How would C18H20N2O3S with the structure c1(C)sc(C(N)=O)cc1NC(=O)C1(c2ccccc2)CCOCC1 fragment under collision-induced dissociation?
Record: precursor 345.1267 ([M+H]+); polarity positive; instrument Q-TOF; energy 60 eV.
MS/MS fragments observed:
77.040 59 C6H5+
81.058 58 C5H7N+
91.055 999 C7H7+
103.055 450 C8H7+
105.071 277 C8H9+
114.038 61 C5H8NS+
115.055 133 C9H7+
116.063 80 C9H8+
117.071 164 C9H9+
128.063 222 C10H8+
129.070 120 C10H9+
131.086 355 C10H11+
CCS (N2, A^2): 181.5
